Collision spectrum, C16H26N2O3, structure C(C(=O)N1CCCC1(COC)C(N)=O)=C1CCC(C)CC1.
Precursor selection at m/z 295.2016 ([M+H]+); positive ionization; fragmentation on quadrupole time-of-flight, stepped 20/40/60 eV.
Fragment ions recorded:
114.092:100[C6H12NO+] 82.065:14[C5H8N+] 250.182:12[C15H24NO2+] 109.101:10[C8H13+] 278.175:6[C16H24NO3+] 263.175:6[C15H23N2O2+] 159.113:4[C7H15N2O2+] 67.054:4[C5H7+]
Collision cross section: 169.7
